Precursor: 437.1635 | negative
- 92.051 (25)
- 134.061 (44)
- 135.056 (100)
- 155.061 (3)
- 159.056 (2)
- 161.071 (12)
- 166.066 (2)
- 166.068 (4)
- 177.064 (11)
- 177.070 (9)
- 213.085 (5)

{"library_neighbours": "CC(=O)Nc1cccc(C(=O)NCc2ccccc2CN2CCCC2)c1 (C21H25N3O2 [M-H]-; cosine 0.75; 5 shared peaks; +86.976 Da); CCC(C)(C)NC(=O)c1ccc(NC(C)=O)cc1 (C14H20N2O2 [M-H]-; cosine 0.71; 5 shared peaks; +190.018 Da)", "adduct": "[M+HCOO]-", "candidate_formulas": "C22H21FN4O2 (+1.1 ppm), C16H31F3O3S2 (-3.5 ppm), C17H30ClN2O4P (+5.4 ppm); 117 CHNOPSFCl formulas within 10 ppm", "formula": "C22H21FN4O2", "groups": "amide, benzene ring, pyrazole, aryl fluoride", "smiles": "CC(=O)Nc1cccc(C(=O)NC2CCCc3c2cnn3-c2ccccc2F)c1", "instrument": "Bruker timsTOF Pro 2", "collision_energy": "60 eV", "ccs": "206.4"}
